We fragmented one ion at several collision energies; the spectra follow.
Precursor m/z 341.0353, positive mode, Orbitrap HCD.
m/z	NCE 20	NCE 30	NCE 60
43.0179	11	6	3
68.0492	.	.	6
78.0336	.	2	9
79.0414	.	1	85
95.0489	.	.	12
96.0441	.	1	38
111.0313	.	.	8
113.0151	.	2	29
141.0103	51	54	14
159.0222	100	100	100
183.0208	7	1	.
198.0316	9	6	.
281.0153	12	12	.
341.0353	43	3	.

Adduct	[M+H]+
Fragments	281.0153 C12H10ClN2O2S+; 159.0222 C5H7N2O2S+; 113.0151 C6H6Cl+; 79.0414 C5H5N+; 43.0179 C2H3O+
Formula	C14H13ClN2O4S
Smiles	O=C(O)CC(NS(=O)(=O)c1cccnc1)c1cccc(Cl)c1
